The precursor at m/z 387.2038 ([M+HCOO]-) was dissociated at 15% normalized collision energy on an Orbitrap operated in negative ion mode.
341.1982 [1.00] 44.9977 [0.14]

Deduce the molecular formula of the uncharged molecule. C19H26N4O2
Parent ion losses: CH2O2 (formic acid from the adduct) to 341.1982
SMILES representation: CCn1ncc2ccc(NC(=O)N3CCCC3C3CCOCC3)cc21
